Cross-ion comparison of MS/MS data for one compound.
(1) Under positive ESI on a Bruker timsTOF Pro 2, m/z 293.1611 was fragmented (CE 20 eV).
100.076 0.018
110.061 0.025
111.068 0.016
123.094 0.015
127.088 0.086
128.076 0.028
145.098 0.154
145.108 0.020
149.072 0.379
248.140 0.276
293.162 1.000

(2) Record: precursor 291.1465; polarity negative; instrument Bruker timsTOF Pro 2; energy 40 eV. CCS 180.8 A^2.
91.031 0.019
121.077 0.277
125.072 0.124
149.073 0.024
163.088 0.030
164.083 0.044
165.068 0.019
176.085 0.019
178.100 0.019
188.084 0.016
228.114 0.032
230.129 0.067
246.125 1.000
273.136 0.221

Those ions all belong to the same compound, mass 292.1538 from 293.1611 as [M+H]+, 292.1538 from 291.1465 as [M-H]-.
Determine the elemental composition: C14H20N4O3
Major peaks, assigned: from the [M-H]- precursor, 273.136 C14H17N4O2-; 246.125 C13H16N3O2-; 230.129 C13H16N3O-; 125.072 C6H9N2O-; 121.077 C7H9N2-
Structure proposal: NC(=O)C1(O)CCCN(C(=O)c2[nH]nc3c2CCCC3)C1
